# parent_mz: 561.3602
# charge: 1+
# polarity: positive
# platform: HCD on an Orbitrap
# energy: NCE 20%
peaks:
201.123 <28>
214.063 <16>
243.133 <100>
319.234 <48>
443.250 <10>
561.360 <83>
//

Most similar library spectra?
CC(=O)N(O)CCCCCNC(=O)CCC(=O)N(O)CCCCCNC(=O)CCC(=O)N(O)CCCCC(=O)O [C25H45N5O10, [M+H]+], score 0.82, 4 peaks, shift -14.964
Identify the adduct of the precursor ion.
[M+H]+
Possible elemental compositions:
C23H50F2N6O5S (-0.4 ppm), C25H48N6O8 (-0.8 ppm), C21H50ClFN10O2S (+3.2 ppm); 90 CHNOPSFCl formulas within 5 ppm
From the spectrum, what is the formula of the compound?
C25H48N6O8
Which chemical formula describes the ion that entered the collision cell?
C25H49N6O8+
Major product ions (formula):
319.234 C14H31N4O4+, 243.133 C11H19N2O4+, 201.123 C9H17N2O3+
RDBE:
5
What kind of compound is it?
Organic acids and derivatives > Carboxylic acids and derivatives > Carboxylic acid derivatives
Which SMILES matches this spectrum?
CC(=O)N(O)CCCCCNC(=O)CCC(=O)N(O)CCCCCNC(=O)CCC(=O)N(O)CCCCCN
What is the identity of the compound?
deferoxamine
Genus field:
Streptomyces
